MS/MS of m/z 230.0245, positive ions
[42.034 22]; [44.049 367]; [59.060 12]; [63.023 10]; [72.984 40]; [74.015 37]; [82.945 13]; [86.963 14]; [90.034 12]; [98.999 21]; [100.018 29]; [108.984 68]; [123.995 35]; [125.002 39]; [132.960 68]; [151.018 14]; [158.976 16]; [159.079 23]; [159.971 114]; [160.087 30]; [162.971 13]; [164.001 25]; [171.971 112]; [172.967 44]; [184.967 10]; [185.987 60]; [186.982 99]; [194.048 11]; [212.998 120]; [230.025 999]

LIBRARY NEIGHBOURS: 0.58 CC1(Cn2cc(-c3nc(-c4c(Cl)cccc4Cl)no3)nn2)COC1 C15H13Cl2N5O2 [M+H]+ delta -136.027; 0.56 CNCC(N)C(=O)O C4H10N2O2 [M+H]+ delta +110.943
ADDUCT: [M+H]+
CANDIDATE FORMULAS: C10H6F3NS (-0.4 ppm), C9H9Cl2N3 (-0.6 ppm), C5H12NO5PS (-0.7 ppm), C6H12ClNO4S (-1.5 ppm), C6H5FN5O2P (+3.2 ppm); 11 CHNOPSFCl formulas within 5 ppm
FORMULA: C9H9Cl2N3
NEUTRAL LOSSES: H3N (ammonia) to 212.998
CLASS: Benzene and substituted derivatives / Halobenzenes
SMILES: Clc1cccc(Cl)c1NC1=NCCN1
NAME: clonidine
INSTRUMENT: Orbitrap ID-X, MSn scans merged into one pseudo-MS2
COLLISION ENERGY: stepped or merged NCE 20/40/45/60
